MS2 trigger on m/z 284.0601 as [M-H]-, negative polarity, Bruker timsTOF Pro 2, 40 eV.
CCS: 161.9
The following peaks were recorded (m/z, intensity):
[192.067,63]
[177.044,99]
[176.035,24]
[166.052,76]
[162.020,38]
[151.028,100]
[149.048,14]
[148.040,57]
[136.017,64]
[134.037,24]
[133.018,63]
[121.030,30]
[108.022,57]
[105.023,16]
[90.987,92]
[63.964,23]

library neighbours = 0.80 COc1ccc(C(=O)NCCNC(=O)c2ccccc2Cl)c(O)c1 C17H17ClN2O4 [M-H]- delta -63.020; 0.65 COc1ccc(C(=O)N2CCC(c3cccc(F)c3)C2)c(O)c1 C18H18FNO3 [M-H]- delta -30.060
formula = C12H15NO5S
fragments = 177.044 C9H7NO3-, 151.028 C7H5NO3-, 90.987 C2H3O2S-
rdbe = 6
name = 4-(2-hydroxy-4-methoxybenzoyl)-1lambda6-thiomorpholine-1,1-dione
smiles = COc1ccc(C(=O)N2CCS(=O)(=O)CC2)c(O)c1
